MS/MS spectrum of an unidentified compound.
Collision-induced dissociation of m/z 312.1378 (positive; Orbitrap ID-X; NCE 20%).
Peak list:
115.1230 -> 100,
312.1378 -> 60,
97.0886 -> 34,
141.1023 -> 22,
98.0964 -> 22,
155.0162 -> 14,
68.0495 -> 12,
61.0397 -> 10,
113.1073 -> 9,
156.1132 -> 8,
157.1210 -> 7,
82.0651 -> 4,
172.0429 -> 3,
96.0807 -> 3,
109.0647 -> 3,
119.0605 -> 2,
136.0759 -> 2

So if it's [M+H]+, the molecule itself is 312.1378 - 1.0073 = 311.1305 Da.
17 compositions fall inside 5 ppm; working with C14H21N3O3S (+0.5 ppm; RDBE 6).
Fragment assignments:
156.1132 C7H14N3O+, loss of C7H8O2S
155.0162 C7H7O2S+, loss of C7H15N3O
141.1023 C7H13N2O+, loss of C7H9NO2S
115.1230 C6H15N2+, loss of C8H7NO3S
113.1073 C6H13N2+, loss of C8H9NO3S
98.0964 C6H12N+, loss of C8H10N2O3S
97.0886 C6H11N+, loss of C8H11N2O3S
68.0495 C4H6N+, loss of C10H16N2O3S
61.0397 CH5N2O+, loss of C13H17NO2S
Proposed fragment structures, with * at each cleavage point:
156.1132 *NC(=O)NN1CCCCCC1
155.0162 *S(=O)(=O)c1ccc(C)cc1
141.1023 *C(=O)NN1CCCCCC1
115.1230 *NN1CCCCCC1
Name: tolazamide; Formula: C14H21N3O3S; SMILES: Cc1ccc(S(=O)(=O)NC(=O)NN2CCCCCC2)cc1
Chemical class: Benzene and substituted derivatives / Benzenesulfonamides
